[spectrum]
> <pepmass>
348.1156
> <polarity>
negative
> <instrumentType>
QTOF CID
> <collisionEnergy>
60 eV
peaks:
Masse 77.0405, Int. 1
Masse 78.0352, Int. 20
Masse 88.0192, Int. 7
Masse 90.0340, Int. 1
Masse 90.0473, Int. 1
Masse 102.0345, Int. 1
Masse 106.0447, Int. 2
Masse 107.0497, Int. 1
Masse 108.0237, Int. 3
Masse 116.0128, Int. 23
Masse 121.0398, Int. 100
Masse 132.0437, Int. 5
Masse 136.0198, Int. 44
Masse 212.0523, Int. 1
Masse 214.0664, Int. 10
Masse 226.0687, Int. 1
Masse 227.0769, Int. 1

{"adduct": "[M-H]-", "formula": "C20H16FN3O2", "groups": "amide; benzene ring; pyridine; aryl fluoride", "smiles": "O=C(NCc1ccc(C(=O)Nc2ccc(F)cc2)cc1)c1ccncc1"}
